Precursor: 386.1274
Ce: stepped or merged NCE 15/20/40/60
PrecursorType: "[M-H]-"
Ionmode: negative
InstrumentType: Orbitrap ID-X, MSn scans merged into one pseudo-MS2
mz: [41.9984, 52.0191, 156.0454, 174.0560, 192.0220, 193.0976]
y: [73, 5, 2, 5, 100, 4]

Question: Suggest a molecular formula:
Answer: C20H22ClN3O3
Question: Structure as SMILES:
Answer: c1cc(N2CC(NC(=O)N(CCO)Cc3ccccc3)CC2=O)ccc1Cl
